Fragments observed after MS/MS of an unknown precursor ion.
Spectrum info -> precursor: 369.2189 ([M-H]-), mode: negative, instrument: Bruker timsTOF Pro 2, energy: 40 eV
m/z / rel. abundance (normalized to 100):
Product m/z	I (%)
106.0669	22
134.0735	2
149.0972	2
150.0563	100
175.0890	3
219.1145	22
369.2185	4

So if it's [M-H]-, the molecule itself is 369.2189 + 1.0073 = 370.2262 Da.
Neutral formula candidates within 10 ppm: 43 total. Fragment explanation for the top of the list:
C15H30N8OS -0.4 ppm, 100%
C22H30N2O3 +1.4 ppm, 100%
C18H26N8O +8.7 ppm, 100%
Explained-intensity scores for C22H30N2O3 and C18H26N8O are indistinguishable; the molecular formula is C22H30N2O3 (+1.4 ppm, RDBE 9).
Fragment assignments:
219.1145 C12H15N2O2-, loss of C10H14O
106.0669 C7H8N-, loss of C15H21NO3
Bond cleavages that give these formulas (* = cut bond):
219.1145 *Nc1cccc(C(=O)N2CCOCC2)c1C
106.0669 *Nc1cccc(*)c1C
Spectrum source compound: CC(C)=CC1C(C(=O)Nc2cccc(C(=O)N3CCOCC3)c2C)C1(C)C, C22H30N2O3.
